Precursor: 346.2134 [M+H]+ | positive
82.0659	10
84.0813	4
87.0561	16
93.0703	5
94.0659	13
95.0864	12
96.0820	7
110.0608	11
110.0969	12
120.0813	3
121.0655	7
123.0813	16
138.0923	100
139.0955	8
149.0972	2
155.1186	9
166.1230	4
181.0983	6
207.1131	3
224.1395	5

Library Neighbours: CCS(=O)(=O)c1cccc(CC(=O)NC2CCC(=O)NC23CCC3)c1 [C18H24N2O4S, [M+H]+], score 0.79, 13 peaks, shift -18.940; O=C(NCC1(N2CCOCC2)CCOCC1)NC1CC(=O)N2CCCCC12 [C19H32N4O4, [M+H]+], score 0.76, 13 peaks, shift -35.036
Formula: C19H27N3O3
Fragments: 138.0923 C8H12NO+; 123.0813 C8H11O+; 95.0864 C7H11+; 94.0659 C6H8N+; 87.0561 C3H7N2O+
Smiles: C1CC(=O)NC2(CCC2)C1NC(=O)NCCOc1cc(C)cc(C)c1
Instrument: Bruker timsTOF Pro 2
Collision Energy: 40 eV
Ccs: 177.3
